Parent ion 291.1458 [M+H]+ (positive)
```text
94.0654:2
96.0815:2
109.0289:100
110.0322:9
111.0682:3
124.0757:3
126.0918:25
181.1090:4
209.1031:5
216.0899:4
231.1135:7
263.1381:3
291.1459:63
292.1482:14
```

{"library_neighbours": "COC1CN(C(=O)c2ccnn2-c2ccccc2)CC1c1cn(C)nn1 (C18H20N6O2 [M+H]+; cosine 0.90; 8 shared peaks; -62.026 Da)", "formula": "C14H18N4O3", "precursor_ion": "C14H19N4O3+", "groups": "amide, methoxy, pyrrolidine, furan", "name": "4-[(3S,4S)-4-methoxy-1-(5-methylfuran-3-carbonyl)pyrrolidin-3-yl]-1-methyl-1H-1,2,3-triazole", "smiles": "C1(OC)CN(C(=O)c2coc(C)c2)CC1c1cn(C)nn1", "instrument": "Bruker timsTOF Pro 2", "collision_energy": "20 eV", "ccs": "165.6"}
